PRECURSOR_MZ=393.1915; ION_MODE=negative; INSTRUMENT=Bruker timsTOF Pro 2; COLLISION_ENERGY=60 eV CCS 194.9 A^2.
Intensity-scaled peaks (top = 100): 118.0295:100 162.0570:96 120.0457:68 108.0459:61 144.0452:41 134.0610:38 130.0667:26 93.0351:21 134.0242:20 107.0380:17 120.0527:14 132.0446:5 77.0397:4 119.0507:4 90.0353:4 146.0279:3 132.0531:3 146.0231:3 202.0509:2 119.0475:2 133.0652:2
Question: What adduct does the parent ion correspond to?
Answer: [M-H]-
Question: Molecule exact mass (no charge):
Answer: 394.2005
Question: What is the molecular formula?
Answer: C22H26N4O3
Question: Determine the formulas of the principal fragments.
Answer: 144.0452 C9H6NO-, 134.0610 C8H8NO-, 120.0457 C7H6NO-, 118.0295 C7H4NO-, 108.0459 C6H6NO-
Question: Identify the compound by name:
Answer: 2-(2-methyl-3-oxo-3,4-dihydro-2H-1,4-benzoxazin-4-yl)-N-{[2-(piperidin-1-yl)pyridin-4-yl]methyl}acetamide
Question: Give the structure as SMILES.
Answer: O=C(CN1C(=O)C(C)Oc2ccccc21)NCc1ccnc(N2CCCCC2)c1
